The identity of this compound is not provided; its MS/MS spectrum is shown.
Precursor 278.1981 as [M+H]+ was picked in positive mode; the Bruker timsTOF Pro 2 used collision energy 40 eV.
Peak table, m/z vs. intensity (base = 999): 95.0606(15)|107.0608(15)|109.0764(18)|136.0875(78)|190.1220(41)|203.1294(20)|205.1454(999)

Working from [M+H]+: M = 278.1981 - 1.0073 = 277.1908 Da.
At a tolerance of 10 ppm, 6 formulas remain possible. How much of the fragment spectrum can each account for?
C14H23N5O +2.0 ppm, 100%
C11H24FN5O2 -2.1 ppm, 94%
C13H27NO5 +6.9 ppm, 86%
Best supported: C14H23N5O, mass error +2.0 ppm, RDBE 6.
Here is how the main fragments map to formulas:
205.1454 C11H17N4+, loss of C3H7NO
136.0875 C7H10N3+, loss of C7H14N2O
Best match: c1(N2CCCC2C(=O)N(C)C)nc(C)cc(N(C)C)n1 [C14H23N5O]
